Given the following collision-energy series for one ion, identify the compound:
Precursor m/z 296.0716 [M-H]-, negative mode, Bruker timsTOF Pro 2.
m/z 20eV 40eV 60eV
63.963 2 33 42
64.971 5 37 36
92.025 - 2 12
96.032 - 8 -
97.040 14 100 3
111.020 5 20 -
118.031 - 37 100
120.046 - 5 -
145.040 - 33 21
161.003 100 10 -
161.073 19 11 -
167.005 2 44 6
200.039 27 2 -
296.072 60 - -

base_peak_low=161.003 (C4H5N2O3S-); base_peak_high=118.031 (C7H4NO-)
Question: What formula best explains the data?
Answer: C12H15N3O4S
Question: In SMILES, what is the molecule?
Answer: S(=O)(=O)(NCc1ccc(OC)cc1)c1c(N)noc1C
